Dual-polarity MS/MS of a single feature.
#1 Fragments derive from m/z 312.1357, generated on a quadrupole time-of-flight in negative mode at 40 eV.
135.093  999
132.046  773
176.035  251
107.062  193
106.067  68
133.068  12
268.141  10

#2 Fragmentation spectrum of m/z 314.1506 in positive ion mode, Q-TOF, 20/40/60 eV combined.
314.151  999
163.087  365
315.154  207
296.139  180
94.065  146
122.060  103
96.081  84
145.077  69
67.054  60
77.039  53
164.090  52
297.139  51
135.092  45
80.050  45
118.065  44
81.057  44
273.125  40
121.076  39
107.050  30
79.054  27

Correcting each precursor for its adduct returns 313.1430 from 312.1357 as [M-H]-, 313.1433 from 314.1506 as [M+H]+.
FORMULA: C17H19N3O3
FRAGMENTS: from the [M+H]+ precursor, 296.139 C17H18N3O2+, 163.087 C9H11N2O+, 145.077 C9H9N2+, 122.060 C7H8NO+, 94.065 C6H8N+
SMILES: c1(C(=O)O)ccc(C)c(NC(=O)c2cnc(C)nc2C(C)C)c1
